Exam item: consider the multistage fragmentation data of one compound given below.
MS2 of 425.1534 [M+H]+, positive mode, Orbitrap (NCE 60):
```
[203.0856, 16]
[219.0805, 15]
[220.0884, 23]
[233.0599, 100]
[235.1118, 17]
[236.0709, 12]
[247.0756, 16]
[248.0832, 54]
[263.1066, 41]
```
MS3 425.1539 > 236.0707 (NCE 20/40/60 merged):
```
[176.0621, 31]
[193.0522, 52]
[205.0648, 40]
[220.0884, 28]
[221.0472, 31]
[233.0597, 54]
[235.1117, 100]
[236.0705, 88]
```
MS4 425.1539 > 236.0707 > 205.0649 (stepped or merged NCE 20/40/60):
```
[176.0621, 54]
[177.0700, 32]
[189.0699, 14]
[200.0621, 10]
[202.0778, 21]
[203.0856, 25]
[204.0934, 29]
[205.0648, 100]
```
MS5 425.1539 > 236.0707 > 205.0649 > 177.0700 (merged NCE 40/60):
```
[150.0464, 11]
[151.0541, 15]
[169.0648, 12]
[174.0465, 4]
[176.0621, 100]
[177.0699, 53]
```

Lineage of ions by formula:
C23H25N2O4S+ -(C8H15NO2S)-> C15H10NO2+ -(HNO)-> C15H9O+ -(CO)-> C14H9+
Q: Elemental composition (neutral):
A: C23H24N2O4S
Q: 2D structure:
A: CCCC1=C(C(=O)OCC)C(c2c(OC)ccc3ccccc23)N2C(=O)CSC2=N1
Q: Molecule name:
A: ETHYL 5-(2-METHOXYNAPHTHALEN-1-YL)-3-OXO-7-PROPYL-2H,3H,5H-[1,3]THIAZOLO[3,2-A]PYRIMIDINE-6-CARBOXYLATE
